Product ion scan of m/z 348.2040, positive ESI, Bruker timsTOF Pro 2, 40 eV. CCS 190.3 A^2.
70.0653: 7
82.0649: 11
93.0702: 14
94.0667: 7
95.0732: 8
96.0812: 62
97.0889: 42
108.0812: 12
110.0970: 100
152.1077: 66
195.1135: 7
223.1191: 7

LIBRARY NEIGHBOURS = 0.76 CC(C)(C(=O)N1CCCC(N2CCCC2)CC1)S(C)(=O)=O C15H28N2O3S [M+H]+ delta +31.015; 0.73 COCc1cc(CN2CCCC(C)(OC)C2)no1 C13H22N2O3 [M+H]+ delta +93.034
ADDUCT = [M+H]+
FORMULA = C17H25N5O3
FRAGMENTS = 152.1077 C9H14NO+, 110.0970 C7H12N+, 96.0812 C6H10N+
RDBE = 8
SMILES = COC(=O)c1cn(C2CCN(C(C)c3ncc(C(C)(C)C)o3)C2)nn1
